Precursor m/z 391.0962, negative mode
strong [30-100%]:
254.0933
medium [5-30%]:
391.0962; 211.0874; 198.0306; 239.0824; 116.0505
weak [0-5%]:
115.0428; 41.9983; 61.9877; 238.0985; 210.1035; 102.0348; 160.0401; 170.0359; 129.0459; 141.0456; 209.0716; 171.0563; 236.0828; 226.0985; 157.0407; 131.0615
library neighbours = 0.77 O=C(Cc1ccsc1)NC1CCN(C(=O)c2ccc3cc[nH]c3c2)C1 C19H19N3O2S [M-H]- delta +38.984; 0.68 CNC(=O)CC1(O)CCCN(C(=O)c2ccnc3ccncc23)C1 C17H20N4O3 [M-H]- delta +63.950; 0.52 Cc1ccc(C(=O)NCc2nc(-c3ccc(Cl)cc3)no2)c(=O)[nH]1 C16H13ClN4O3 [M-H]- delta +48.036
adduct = [M-H]-
candidate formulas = C12H18F5N4O3P (-0.5 ppm), C21H17ClN4O2 (-1.3 ppm), C18H17FN2O7 (+3.8 ppm); 91 CHNOPSFCl formulas within 5 ppm
formula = C21H17ClN4O2
diagnostic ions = 41.9983 = cyanate
rdbe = 15
smiles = O=C(c1cccc2[nH]ccc12)N1CCCC1c1nc(-c2cccc(Cl)c2)no1
name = 4-{2-[3-(3-CHLOROPHENYL)-1,2,4-OXADIAZOL-5-YL]PYRROLIDINE-1-CARBONYL}-1H-INDOLE
instrument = Orbitrap ID-X, MSn scans merged into one pseudo-MS2
collision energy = merged NCE 20/30/40/60
